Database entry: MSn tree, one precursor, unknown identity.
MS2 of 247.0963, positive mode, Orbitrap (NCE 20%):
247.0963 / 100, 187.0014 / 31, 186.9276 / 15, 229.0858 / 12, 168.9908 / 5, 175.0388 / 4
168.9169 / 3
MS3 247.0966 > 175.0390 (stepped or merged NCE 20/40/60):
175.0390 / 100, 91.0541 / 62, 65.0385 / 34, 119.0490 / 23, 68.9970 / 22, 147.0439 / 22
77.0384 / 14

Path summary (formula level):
C14H15O4+ -(C4H8O)-> C10H7O3+
What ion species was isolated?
[M+H]+
Which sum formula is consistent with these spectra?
C14H14O4
Which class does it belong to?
Coumarins and derivatives / Furanocoumarins
SMILES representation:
CC(C)(O)C1Cc2cc3ccc(=O)oc3cc2O1
Exam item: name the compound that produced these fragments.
Marmesin
